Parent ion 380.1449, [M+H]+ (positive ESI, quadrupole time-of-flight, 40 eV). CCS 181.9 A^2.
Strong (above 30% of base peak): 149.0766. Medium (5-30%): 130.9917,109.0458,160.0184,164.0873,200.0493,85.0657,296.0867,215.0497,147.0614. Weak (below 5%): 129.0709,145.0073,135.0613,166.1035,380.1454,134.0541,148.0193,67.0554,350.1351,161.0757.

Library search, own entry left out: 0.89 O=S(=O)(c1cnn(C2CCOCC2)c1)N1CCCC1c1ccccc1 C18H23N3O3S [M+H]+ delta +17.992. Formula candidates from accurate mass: C18H22FN3O3S (+2.7 ppm), C15H26NO8P (-5.2 ppm), C13H25N5O4S2 (+7.5 ppm), C15H24Cl2FN5O (+9.0 ppm); 109 CHNOPSFCl formulas within 10 ppm. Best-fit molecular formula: C18H22FN3O3S. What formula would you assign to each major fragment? 296.0867 C13H15FN3O2S+; 164.0873 C10H11FN+; 149.0766 C10H10F+; 147.0614 C10H8F+; 109.0458 C7H6F+; 85.0657 C5H9O+. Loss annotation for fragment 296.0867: C5H8O. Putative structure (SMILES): c1(F)cccc(C2CCCN2S(=O)(=O)c2cnn(C3CCOCC3)c2)c1.
